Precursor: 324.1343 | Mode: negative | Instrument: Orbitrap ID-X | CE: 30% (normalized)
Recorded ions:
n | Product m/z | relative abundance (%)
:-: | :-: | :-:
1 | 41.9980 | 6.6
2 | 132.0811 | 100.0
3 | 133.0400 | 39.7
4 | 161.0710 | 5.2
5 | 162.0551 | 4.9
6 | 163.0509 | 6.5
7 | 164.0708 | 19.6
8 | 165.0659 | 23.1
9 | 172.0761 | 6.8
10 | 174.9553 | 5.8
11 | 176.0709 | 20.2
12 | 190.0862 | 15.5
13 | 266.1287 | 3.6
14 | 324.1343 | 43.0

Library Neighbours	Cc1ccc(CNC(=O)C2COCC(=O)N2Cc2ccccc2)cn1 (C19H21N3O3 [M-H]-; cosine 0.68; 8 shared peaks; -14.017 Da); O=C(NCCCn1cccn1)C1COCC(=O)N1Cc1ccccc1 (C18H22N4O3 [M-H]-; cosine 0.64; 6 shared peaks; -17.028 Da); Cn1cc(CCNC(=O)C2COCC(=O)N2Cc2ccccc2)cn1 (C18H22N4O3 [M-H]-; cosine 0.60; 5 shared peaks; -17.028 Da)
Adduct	[M-H]-
Neutral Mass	325.1426
Formula	C18H19N3O3
Diagnostic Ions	41.9980 = cyanate
Smiles	O=C(NCc1ccccn1)C1COCC(=O)N1Cc1ccccc1
